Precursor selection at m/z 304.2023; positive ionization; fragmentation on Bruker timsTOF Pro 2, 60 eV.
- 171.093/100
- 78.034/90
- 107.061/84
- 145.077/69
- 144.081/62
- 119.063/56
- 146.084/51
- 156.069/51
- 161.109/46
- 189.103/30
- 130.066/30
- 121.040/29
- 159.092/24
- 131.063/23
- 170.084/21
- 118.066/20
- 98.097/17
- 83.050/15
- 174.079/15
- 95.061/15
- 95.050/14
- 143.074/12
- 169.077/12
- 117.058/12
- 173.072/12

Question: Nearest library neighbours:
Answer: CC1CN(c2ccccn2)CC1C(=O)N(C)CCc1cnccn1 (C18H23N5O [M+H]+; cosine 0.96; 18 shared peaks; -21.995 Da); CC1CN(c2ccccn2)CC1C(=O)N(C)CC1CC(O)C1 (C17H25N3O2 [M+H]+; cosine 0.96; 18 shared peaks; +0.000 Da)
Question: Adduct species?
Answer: [M+H]+
Question: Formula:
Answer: C17H25N3O2
Question: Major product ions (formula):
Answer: 171.093 C11H11N2+; 107.061 C6H7N2+; 78.034 C5H4N+
Question: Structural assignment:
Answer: CC1CN(c2ccccn2)CC1C(=O)N(C)CC1(CO)CC1
